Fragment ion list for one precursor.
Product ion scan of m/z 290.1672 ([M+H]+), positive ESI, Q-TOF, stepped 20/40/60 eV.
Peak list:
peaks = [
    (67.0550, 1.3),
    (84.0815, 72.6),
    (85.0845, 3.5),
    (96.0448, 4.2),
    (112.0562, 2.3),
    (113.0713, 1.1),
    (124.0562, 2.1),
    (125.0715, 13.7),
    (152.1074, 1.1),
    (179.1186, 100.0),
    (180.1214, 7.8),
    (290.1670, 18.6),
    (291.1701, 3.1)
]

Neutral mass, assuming [M+H]+: 290.1672 - 1.0073 = 289.1599 Da.
13 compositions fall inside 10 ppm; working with C16H20FN3O (+3.1 ppm; RDBE 8).
Fragments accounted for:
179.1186 C10H15N2O+, loss of C6H6FN
125.0715 C6H9N2O+, loss of C10H12FN
96.0448 C5H6NO+, loss of C11H15FN2
84.0815 C5H10N+, loss of C11H11FN2O; tetrahydropyridinium (piperidine type)
Record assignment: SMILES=c1(F)ccccc1NC1CCN(C(=O)CCCC#N)CC1; formula=C16H20FN3O
